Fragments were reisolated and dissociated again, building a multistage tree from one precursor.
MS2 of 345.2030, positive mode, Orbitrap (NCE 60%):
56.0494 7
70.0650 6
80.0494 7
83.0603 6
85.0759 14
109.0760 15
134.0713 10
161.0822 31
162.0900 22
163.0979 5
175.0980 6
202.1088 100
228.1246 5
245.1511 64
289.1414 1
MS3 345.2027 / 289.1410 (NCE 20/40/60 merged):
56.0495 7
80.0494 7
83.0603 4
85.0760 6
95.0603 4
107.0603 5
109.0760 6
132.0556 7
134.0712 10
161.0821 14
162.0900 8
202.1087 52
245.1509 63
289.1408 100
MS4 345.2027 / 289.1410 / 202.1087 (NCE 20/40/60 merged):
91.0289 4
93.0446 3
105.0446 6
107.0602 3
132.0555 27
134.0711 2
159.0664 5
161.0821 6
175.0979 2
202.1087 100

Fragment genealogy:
C17H25N6O2+, minus C4H8 gives C13H17N6O2+, minus C3H5NO2 gives C10H12N5+
Which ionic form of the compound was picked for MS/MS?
[M+H]+
What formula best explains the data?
C17H24N6O2
Propose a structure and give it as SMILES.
Cn1cc(-c2cncc(N3CCN(C(=O)OC(C)(C)C)CC3)n2)cn1
